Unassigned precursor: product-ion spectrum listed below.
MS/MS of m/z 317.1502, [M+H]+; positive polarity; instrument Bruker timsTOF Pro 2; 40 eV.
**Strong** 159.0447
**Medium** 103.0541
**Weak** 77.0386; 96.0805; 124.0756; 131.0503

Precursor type [M+H]+; M(neutral) = 317.1502 - 1.0073 = 316.1429 Da.
Of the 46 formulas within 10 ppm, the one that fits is C17H20N2O4 (+1.9 ppm, RDBE 9).
The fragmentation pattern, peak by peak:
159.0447 C10H7O2+, loss of C7H14N2O2
103.0541 C8H7+, loss of C9H14N2O4
The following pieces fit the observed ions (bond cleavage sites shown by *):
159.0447 *C(=O)c1oc2ccccc2c1C
Result: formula C17H20N2O4, SMILES Cc1c(C(=O)N2CCCC(O)(CC(N)=O)C2)oc2ccccc12
